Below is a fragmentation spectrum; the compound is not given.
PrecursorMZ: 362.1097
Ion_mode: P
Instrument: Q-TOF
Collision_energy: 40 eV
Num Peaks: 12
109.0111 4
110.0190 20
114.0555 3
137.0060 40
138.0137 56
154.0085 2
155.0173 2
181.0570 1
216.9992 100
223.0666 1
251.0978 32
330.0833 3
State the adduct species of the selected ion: [M+H]+
Which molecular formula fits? C15H23NO5S2
Structural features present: amide, methoxy, morpholine, thiophene
Give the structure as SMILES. COCCC1COCCN1C(=O)c1cc(CS(C)(=O)=O)c(C)s1
